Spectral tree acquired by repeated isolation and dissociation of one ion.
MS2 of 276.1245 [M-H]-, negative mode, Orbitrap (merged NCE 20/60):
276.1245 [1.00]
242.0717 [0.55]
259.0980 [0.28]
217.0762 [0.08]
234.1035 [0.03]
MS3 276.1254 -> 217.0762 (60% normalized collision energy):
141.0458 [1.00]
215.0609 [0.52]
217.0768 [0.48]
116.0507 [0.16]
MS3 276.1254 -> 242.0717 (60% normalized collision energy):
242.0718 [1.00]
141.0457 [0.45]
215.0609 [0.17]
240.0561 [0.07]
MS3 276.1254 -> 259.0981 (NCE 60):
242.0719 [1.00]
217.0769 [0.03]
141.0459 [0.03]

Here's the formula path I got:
C16H14N5- -(CH5N3)-> C15H9N2-
C16H14N5- -(H6N2)-> C16H8N3-
C16H14N5- -(H3N)-> C16H11N4-
Question: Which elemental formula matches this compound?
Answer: C16H15N5
Question: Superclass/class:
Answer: Indoles
Question: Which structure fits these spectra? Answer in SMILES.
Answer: N=C(N)c1ccc(-c2cc3ccc(C(=N)N)cc3[nH]2)cc1
Question: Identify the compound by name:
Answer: dapi
